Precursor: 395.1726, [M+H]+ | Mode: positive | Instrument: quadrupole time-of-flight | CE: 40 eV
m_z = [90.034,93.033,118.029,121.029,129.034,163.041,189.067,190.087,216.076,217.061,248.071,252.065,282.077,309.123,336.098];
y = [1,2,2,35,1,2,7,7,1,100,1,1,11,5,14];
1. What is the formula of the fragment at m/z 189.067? C10H9N2O2+
2. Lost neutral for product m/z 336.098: C3H9N
3. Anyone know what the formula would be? C21H22N4O4
4. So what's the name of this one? 3-[5-(methoxymethyl)-1,3,4-oxadiazol-2-yl]-N-[4-(propylcarbamoyl)phenyl]benzamide
5. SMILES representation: CCCNC(=O)c1ccc(NC(=O)c2cccc(-c3nnc(COC)o3)c2)cc1
